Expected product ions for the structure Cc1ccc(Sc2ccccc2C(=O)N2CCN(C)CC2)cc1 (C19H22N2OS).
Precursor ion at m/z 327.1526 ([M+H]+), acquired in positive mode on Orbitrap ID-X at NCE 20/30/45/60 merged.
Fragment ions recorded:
#peak_mz	I	label
105.0695	5
121.1009	4
149.0958	4
150.0243	3
177.0479	7	C9H9N2S+
178.0557	5	C9H10N2S+
179.0635	7	C9H11N2S+
184.0341	21	C12H8S+
205.0793	4	C11H13N2S+
212.0291	10	C13H8OS+
227.0525	100	C14H11OS+
327.1524	28	C19H23N2OS+
